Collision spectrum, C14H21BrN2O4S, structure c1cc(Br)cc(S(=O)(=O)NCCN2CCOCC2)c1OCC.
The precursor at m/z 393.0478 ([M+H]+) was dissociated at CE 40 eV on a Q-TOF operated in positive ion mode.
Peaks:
strong (>30%): 114.0916
medium (5-30%): 70.0649 84.0809 100.0755 218.9115
weak (<5%): 393.0475
